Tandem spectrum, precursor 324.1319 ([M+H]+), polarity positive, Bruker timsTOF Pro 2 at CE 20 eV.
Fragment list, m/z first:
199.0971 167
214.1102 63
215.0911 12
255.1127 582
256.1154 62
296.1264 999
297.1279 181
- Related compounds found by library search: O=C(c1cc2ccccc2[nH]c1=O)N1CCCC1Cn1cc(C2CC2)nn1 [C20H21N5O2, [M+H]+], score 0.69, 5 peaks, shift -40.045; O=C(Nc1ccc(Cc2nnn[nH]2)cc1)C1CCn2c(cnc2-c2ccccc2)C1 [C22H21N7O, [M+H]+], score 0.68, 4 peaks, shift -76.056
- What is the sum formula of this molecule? C14H13N9O
- Elemental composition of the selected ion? C14H14N9O+
- Fragment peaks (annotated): 214.1102 C11H12N5+
- Substructures: pyridine, pyrazole
- Elucidated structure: Cc1cc(C)n(-c2ccc(-c3noc(Cn4cnnn4)n3)cn2)n1
